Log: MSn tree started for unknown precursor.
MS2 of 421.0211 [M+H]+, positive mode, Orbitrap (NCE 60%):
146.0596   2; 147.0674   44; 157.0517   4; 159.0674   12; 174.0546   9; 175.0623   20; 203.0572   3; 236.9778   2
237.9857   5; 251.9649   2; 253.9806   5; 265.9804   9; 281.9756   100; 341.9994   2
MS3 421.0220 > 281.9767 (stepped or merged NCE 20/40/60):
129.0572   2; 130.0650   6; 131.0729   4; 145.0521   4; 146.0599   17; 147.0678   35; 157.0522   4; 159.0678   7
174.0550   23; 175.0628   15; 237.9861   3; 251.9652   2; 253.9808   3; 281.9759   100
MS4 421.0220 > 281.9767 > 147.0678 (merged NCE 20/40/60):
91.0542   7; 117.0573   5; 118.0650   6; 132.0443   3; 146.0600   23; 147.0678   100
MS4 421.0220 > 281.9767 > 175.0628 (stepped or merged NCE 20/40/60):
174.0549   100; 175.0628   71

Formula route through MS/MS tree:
C18H18BrN2O3S+ -(C7H9NS)-> C11H9BrNO3+
Elemental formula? C18H17BrN2O3S
Please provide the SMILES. c1(SCc2c(C(=O)OCC)c3cc(O)c(Br)cc3n2C)ccccn1
Known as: ethyl 6-bromo-5-hydroxy-1-methyl-2-[(pyridin-2-ylsulfanyl)methyl]-1H-indole-3-carboxylate
